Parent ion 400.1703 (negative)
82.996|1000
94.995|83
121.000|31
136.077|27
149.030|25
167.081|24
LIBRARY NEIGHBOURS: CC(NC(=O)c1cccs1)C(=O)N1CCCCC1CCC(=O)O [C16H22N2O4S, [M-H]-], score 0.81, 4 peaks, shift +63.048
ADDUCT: [M-H]-
CANDIDATE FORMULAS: C21H27N3O3S (+0.7 ppm), C19H29FNO5P (+2.1 ppm), C12H27N5O10 (+4.4 ppm), C17H29ClN5O2P (+7.1 ppm); 99 CHNOPSFCl formulas within 10 ppm
FORMULA: C21H27N3O3S
PRECURSOR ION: C21H26N3O3S-
FRAGMENTS: 121.000 C6H3NS-, 94.995 C5H3S-, 82.996 C4H3S-
SMILES: COc1cccc(N2CCN(C(=O)C(NC(=O)c3cccs3)C(C)C)CC2)c1
NAME: N-{1-[4-(3-methoxyphenyl)piperazin-1-yl]-3-methyl-1-oxobutan-2-yl}thiophene-2-carboxamide
INSTRUMENT: Bruker timsTOF Pro 2
COLLISION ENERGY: 60 eV
CCS: 197.1
